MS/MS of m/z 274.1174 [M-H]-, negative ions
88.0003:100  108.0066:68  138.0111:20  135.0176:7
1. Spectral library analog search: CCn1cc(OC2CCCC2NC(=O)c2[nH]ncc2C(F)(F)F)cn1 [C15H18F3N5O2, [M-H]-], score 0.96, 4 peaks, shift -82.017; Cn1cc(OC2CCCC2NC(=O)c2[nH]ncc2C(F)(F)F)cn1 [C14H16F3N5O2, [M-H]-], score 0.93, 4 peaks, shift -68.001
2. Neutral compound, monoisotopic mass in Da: 275.1245
3. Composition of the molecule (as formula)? C12H16F3N3O
4. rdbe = 5
5. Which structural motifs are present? amide, pyrazole, trifluoromethyl
6. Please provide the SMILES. CC(C)C1CC(NC(=O)c2[nH]ncc2C(F)(F)F)C1
7. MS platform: Orbitrap ID-X
8. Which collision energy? NCE 60
